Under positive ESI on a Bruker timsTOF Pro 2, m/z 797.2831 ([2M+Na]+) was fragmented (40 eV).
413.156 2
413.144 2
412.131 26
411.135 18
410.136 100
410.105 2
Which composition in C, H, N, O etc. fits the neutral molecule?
C19H22ClN5O2
